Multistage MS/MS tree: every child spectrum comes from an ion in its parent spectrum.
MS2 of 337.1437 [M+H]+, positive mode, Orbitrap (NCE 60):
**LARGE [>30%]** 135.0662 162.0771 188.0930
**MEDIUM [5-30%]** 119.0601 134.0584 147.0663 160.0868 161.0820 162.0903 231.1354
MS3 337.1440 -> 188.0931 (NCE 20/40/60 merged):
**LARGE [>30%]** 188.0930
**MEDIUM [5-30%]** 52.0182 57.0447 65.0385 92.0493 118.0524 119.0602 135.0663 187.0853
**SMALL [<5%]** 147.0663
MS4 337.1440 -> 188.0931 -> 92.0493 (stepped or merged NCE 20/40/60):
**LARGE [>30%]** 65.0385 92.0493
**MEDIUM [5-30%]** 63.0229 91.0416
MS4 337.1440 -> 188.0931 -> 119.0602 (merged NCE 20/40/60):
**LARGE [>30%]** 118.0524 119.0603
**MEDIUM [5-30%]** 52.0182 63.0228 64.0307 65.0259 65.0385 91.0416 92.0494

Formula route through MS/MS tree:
C14H21N6O2S+ -(C5H11NO2S)-> C9H10N5+
{"formula": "C14H20N6O2S", "smiles": "Cc1nnc2ccc(N3CC(CN(C)S(=O)(=O)C4CC4)C3)nn12", "name": "N-methyl-N-[(1-{3-methyl-[1,2,4]triazolo[4,3-b]pyridazin-6-yl}azetidin-3-yl)methyl]cyclopropanesulfonamide"}
